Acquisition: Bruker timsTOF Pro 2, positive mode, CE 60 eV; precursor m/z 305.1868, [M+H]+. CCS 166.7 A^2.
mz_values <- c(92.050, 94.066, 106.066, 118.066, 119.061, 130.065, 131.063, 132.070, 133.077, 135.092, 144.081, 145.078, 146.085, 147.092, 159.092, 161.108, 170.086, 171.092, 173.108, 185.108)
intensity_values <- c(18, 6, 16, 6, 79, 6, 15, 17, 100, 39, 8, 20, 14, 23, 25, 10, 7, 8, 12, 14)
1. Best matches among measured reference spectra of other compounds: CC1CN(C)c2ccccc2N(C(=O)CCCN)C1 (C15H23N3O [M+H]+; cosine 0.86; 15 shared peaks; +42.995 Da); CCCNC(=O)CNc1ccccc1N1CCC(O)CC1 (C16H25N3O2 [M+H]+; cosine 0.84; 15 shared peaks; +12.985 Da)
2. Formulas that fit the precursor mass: C15H29O4P (-2.7 ppm), C17H24N2O3 (+2.7 ppm), C12H24F4N2O2 (+7.0 ppm); 16 CHNOPSFCl formulas within 10 ppm
3. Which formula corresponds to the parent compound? C17H24N2O3
4. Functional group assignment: ester, amide, methoxy, aniline nitrogen, benzene ring
5. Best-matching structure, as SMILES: COC(=O)CC(C)C(=O)N1c2ccccc2N(C)CCC1C
